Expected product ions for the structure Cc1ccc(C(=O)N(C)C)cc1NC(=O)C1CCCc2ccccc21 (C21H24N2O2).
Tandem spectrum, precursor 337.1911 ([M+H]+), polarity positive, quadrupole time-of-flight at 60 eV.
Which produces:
72.0450  5 C3H6NO+; 77.0388  2 C6H5+; 79.0545  2 C6H7+; 91.0546  52 C7H7+; 106.0656  8 C7H8N+; 115.0548  7 C9H7+; 116.0622  13 C9H8+; 128.0625  2 C10H8+; 129.0706  14 C10H9+; 131.0861  100 C10H11+; 134.0608  3 C8H8NO+; 193.0899  3 C14H11N+; 194.0972  3 C14H12N+; 206.0971  3 C15H12N+; 220.1128  3 C16H14N+; 221.1202  3 C16H15N+
